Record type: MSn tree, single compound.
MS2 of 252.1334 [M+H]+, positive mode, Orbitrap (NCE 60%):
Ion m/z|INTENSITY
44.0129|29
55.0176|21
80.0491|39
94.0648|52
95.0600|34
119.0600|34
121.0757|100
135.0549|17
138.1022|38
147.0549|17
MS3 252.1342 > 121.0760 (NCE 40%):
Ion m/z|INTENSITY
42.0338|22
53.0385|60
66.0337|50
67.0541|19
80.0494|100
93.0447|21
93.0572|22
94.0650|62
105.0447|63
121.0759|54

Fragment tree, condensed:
C12H18N3O3+ -(C5H9NO3)-> C7H9N2+
Formula	C12H17N3O3
Smiles	CCN1C(=O)CCC(C(=O)O)C1c1cnn(C)c1
